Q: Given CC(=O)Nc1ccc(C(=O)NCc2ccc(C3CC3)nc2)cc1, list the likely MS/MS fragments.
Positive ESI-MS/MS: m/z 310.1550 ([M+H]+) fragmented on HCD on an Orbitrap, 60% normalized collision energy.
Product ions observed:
120.044 : 100 C7H6NO+; 132.081 : 30 C9H10N+; 162.055 : 21 C9H8NO2+; 121.028 : 20; 131.073 : 7 C9H9N+; 117.057 : 6 C8H7N+; 149.107 : 5 C9H13N2+; 92.049 : 4 C6H6N+; 133.088 : 3 C9H11N+; 105.070 : 2
